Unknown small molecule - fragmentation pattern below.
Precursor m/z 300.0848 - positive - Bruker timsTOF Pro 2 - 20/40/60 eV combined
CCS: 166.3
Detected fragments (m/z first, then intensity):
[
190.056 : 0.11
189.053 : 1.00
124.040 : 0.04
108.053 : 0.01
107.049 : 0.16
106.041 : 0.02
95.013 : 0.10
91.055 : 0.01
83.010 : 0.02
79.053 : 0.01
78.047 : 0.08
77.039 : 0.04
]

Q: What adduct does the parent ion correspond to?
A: [M+H]+
Q: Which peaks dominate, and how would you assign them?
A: 189.053 C9H8F3O+; 124.040 C6H6NO2+; 107.049 C7H7O+; 95.013 C5H3O2+; 78.047 C6H6+; 77.039 C6H5+
Q: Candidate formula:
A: C14H12F3NO3
Q: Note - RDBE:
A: 8
Q: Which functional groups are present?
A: amide, benzene ring, furan, trifluoromethyl
Q: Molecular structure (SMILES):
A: O=C(NCc1ccc(OCC(F)(F)F)cc1)c1ccco1
